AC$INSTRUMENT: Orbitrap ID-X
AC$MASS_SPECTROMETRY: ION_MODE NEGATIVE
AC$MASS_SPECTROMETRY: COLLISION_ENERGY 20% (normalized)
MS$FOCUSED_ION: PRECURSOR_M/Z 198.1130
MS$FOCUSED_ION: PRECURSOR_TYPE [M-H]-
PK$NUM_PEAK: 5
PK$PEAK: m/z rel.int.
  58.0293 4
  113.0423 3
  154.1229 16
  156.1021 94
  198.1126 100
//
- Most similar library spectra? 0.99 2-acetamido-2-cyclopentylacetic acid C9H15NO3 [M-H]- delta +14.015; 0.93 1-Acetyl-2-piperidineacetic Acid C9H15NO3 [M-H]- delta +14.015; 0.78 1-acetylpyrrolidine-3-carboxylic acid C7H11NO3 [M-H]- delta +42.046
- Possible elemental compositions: C10H17NO3 (-2.8 ppm)
- State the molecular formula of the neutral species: C10H17NO3
- Anyone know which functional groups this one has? carboxylic acid, amide
- Compound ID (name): 1-acetamidocycloheptane-1-carboxylic acid
- Compound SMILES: CC(=O)NC1(C(=O)O)CCCCCC1
